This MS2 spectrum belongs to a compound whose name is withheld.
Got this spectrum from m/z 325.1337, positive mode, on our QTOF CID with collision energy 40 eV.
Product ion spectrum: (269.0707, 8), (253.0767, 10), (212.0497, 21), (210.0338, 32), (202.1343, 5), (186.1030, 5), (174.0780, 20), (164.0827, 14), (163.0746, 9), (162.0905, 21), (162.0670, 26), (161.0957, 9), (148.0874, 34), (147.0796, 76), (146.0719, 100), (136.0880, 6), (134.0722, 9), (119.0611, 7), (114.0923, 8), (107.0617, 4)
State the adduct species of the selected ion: [M+H]+. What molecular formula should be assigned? C14H20N4O3S. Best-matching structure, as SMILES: O=S(=O)(c1cnc2c(c1)c(C)nn2C)N1CCOCC1(C)C. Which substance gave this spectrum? 4-({1,3-dimethyl-1H-pyrazolo[3,4-b]pyridin-5-yl}sulfonyl)-3,3-dimethylmorpholine.
